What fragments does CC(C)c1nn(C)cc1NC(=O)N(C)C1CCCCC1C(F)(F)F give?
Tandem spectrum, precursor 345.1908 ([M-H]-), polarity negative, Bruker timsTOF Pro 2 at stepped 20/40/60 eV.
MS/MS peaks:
120.081, 47% / 138.103, 47% / 140.088, 100% / 164.083, 65% /
184.089, 43% / 228.151, 26% / 248.157, 33% / 305.178, 40%
